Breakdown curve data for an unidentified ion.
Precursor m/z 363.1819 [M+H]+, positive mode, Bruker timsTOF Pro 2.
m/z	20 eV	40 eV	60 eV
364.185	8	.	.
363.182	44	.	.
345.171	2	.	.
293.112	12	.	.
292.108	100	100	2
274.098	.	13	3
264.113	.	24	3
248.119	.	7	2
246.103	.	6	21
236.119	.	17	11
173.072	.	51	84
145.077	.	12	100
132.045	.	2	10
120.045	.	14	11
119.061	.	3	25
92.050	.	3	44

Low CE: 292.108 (C17H14N3O2+) most intense. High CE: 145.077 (C9H9N2+) most intense.
Fragment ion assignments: 292.108 C17H14N3O2+; 274.098 C17H12N3O+; 264.113 C16H14N3O+; 246.103 C16H12N3+; 236.119 C15H14N3+; 173.072 C10H9N2O+; 145.077 C9H9N2+; 120.045 C7H6NO+
Chemical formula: C21H22N4O2
Candidate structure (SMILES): Cc1cccn2c(=O)cc(CNc3ccccc3C(=O)N3CCCC3)nc12
Compound: 9-methyl-2-({[2-(pyrrolidine-1-carbonyl)phenyl]amino}methyl)-4H-pyrido[1,2-a]pyrimidin-4-one
